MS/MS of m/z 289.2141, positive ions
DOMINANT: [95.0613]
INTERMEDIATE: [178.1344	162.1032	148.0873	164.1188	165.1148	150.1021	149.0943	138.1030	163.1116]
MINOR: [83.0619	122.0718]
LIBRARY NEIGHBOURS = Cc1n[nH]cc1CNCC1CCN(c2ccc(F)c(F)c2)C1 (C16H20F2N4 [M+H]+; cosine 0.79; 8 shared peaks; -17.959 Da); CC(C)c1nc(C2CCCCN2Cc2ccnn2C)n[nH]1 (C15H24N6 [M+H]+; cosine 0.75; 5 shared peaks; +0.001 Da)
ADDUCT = [M+H]+
FORMULA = C15H24N6
SMILES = CC(C)c1nc(C2CCCCN2Cc2cncn2C)n[nH]1
INSTRUMENT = Bruker timsTOF Pro 2
COLLISION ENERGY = 60 eV
CCS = 172.8
